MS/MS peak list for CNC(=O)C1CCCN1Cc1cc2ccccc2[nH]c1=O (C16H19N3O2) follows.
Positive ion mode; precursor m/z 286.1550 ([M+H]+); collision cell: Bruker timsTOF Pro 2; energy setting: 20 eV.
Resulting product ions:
(129.103 4);
(158.061 73);
(227.118 100);
(286.156 52)
CCS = 165.7
